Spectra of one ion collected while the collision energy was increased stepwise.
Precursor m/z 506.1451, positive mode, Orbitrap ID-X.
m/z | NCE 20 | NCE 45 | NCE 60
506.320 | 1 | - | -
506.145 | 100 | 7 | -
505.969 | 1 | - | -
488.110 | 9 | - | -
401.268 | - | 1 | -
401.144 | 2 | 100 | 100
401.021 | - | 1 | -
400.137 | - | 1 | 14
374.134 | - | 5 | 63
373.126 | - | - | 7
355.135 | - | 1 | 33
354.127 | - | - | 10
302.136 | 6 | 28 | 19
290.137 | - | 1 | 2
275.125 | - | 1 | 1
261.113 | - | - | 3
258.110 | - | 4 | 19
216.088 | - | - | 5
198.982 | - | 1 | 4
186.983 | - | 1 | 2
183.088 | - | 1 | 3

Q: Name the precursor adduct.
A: [M+H]+
Q: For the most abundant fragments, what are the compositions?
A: 400.137 C23H16F2N5+
Q: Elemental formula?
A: C26H21F2N5O2S
Q: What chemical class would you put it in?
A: Phenylbenzimidazoles
Q: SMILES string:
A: Cn1cc(-c2ccc3c(c2)ncn3-c2cc(NS(=O)(=O)C3CC3)cc(-c3ccc(F)cc3F)c2)cn1
